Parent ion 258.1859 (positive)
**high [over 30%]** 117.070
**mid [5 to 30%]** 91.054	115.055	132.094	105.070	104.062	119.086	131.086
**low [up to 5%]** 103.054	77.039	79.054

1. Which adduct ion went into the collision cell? [M+H-CH3OH]+
2. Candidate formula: C18H27NO2
3. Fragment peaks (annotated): 132.094 C10H12+; 131.086 C10H11+; 119.086 C9H11+; 117.070 C9H9+; 115.055 C9H7+; 91.054 C7H7+; 77.039 C6H5+
4. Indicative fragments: 91.054 = benzyl/tropylium, 77.039 = phenyl
5. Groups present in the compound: amide; methoxy; benzene ring
6. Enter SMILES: COC1(CC(=O)NCc2ccc(C(C)(C)C)cc2)CCC1
7. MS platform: Bruker timsTOF Pro 2
8. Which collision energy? 60 eV
9. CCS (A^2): 172.8
